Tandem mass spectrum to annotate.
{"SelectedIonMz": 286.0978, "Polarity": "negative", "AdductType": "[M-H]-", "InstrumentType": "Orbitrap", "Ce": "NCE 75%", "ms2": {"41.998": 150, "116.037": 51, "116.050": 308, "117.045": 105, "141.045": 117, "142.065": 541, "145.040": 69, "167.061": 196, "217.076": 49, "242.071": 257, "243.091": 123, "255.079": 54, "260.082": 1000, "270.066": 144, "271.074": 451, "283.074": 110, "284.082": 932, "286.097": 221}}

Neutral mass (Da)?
287.1059
Determine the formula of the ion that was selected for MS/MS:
C18H12N3O-
Which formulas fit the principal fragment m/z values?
271.074 C17H9N3O-; 260.082 C16H10N3O-; 142.065 C10H8N-
Give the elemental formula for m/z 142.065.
C10H8N-
From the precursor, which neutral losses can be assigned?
C2H2 (acetylene) to 260.082
Diagnostic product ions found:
41.998 = cyanate
Empirical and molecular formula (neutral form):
C18H13N3O
Sum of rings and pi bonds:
14
What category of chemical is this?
Organoheterocyclic compounds / Indoles and derivatives
To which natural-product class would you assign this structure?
Alkaloids > Tryptophan alkaloids > Carboline alkaloids
Groups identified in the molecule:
benzene ring, pyridine, indole
Elucidated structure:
O=c1c2cnccc2cc2n1CCc1c-2[nH]c2ccccc12
Proper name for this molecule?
Parvine
From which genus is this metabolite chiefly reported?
Sarcocephalus
